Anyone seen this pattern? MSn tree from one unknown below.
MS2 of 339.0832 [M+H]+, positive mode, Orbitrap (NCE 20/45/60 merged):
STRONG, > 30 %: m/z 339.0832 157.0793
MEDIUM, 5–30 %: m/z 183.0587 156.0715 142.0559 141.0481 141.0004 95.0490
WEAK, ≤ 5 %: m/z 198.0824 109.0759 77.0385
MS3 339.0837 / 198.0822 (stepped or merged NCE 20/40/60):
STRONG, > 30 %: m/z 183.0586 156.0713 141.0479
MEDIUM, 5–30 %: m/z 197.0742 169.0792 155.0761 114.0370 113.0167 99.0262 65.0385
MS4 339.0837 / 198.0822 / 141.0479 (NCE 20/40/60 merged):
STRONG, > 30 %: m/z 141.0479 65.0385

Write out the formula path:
C15H19N2O3S2+, minus C6H5O2S gives C9H14N2OS+, minus C3H5O gives C6H9N2S+
FORMULA	C15H18N2O3S2
SMILES	O=S(=O)(CC(=O)Nc1nc(C(C)(C)C)cs1)c1ccccc1
